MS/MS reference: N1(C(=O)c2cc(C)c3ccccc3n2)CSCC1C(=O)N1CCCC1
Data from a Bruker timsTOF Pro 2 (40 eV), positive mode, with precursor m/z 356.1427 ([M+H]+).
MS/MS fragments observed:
(142.0661;100)
(170.0611;15)
(257.0754;11)
(199.0876;8)
(160.0766;5)
(115.0554;4)
(224.0951;4)
(285.0697;2)
